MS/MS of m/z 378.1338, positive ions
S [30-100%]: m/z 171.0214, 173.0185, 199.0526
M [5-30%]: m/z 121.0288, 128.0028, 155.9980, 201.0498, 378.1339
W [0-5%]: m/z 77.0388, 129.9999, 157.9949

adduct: [M+H]+
formula: C17H20ClN5O3
groups: methoxy, benzene ring, pyrimidine, aryl chloride
smiles: CCOc1c(Cl)cc(CNc2cc(COC)nc3ncnn23)cc1OC
instrument: Bruker timsTOF Pro 2
collision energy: stepped 20/40/60 eV
ccs: 192.6
